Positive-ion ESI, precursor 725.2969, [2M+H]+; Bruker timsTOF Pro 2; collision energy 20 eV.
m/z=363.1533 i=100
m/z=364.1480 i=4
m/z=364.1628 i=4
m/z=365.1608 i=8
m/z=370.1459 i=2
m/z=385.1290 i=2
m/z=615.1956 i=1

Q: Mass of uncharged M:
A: 362.1442
Q: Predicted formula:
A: C19H20F2N2O3
